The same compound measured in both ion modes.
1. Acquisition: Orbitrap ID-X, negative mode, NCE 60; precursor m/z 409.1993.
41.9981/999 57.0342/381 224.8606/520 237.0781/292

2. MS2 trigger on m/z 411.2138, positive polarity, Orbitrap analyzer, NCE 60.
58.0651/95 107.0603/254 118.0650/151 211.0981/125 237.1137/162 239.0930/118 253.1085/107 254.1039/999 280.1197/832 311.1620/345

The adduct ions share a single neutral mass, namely 410.2066 from 409.1993 as [M-H]-, 410.2065 from 411.2138 as [M+H]+.
Candidate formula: C21H26N6O3
Product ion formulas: from the [M+H]+ precursor, 311.1620 C16H19N6O+, 280.1197 C15H14N5O+, 254.1039 C13H12N5O+, 237.1137 C14H13N4+, 211.0981 C12H11N4+
Structure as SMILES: CN(CCNc1ccc2ncc(-c3ccc(C(N)=O)cc3)n2n1)C(=O)OC(C)(C)C
